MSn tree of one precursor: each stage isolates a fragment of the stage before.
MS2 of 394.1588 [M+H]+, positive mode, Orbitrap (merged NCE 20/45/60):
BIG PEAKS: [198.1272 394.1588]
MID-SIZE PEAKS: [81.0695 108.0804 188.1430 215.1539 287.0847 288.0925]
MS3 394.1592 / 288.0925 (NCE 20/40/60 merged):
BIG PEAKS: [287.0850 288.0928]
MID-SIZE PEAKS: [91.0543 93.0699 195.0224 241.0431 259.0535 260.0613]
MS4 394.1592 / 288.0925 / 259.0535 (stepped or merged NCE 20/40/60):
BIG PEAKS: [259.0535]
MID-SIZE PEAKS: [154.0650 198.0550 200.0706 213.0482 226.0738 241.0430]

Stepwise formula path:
C22H24N3O2S+, minus C7H8N gives C15H16N2O2S+, minus C2H5 gives C13H11N2O2S+
1. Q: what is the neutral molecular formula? C22H23N3O2S
2. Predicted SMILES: C1(=S)N=C(Nc2cccc(C)c2)C2(CCCCC2)N1c1cccc(C(=O)O)c1
